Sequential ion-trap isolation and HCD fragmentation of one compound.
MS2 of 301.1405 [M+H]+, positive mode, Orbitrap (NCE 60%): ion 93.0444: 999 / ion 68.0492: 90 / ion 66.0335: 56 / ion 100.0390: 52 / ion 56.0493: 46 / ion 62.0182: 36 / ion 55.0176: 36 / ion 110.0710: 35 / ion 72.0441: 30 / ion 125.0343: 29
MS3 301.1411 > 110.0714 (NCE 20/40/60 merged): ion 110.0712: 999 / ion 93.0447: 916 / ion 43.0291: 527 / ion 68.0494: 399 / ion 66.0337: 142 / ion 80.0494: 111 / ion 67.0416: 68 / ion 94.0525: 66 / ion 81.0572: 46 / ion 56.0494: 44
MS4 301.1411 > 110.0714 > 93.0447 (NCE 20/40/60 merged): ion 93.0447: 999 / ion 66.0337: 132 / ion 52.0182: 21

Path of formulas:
C14H17N6O2+ -(C9H9N3O2)-> C5H8N3+ -(H3N)-> C5H5N2+
{"formula": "C14H16N6O2", "smiles": "O=C(CCC(=O)NN=Cc1ccc[nH]1)NN=Cc1ccc[nH]1"}
